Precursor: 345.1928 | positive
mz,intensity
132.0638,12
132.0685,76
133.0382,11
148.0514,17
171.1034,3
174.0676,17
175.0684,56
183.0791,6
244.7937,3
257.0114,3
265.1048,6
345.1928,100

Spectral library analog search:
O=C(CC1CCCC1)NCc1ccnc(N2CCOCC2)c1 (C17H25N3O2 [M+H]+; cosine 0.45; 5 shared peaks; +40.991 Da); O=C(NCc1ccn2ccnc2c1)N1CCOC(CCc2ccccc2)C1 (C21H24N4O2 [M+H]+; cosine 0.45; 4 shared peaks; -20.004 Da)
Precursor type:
[M+H]+
Formula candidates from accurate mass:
C12H30Cl2N6O (-0.8 ppm), C18H24N4O3 (+2.0 ppm), C12H29ClN4O5 (+8.4 ppm); 43 CHNOPSFCl formulas within 10 ppm
Write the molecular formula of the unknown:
C18H24N4O3
Annotate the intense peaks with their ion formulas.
174.0676 C9H8N3O+, 132.0685 C8H8N2+
Output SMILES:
C(NC(=O)N1CCOCC2(CCOCC2)C1)c1ccn2ccnc2c1
Name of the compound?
N-({imidazo[1,2-a]pyridin-7-yl}methyl)-3,8-dioxa-11-azaspiro[5.6]dodecane-11-carboxamide
Instrument:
Bruker timsTOF Pro 2
Energy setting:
20/40/60 eV combined
CCS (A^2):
263.1
